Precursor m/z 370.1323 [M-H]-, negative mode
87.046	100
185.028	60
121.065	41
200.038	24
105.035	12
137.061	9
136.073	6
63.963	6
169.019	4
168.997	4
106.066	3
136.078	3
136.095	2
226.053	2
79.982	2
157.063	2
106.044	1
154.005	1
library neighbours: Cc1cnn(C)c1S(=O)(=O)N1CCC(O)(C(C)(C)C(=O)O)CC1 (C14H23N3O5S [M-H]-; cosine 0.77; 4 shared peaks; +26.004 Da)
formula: C17H25NO6S
rdbe: 6
smiles: O=C(O)C(C)(C)C1(O)CCN(S(=O)(=O)c2cccc(COC)c2)CC1
name: 2-{4-hydroxy-1-[3-(methoxymethyl)benzenesulfonyl]piperidin-4-yl}-2-methylpropanoic acid
instrument: Bruker timsTOF Pro 2
collision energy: 60 eV
ccs: 188.0
